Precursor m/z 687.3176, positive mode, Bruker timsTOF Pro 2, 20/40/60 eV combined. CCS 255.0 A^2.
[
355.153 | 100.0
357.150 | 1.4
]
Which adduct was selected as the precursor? [2M+Na]+. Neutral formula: C20H20N4O. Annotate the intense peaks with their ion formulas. 355.153 C20H20N4NaO+.
